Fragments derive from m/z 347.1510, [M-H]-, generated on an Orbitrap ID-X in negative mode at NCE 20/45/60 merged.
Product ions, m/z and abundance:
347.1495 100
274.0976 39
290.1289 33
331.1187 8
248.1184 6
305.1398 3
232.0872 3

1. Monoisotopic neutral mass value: 348.1586
2. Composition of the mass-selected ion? C20H19N4O2-
3. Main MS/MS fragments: 331.1187 C19H15N4O2-, 290.1289 C18H16N3O-, 274.0976 C17H12N3O-
4. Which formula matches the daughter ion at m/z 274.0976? C17H12N3O-
5. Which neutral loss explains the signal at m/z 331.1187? CH4
6. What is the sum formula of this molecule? C20H20N4O2
7. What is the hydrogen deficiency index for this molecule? 13
8. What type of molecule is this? Pyridines and derivatives / Bipyridines and oligopyridines
9. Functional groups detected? amide, phenol, benzene ring, pyridine
10. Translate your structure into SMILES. CCc1c(-c2ccc(C(=O)NC)nc2)cnc(N)c1-c1ccc(O)cc1
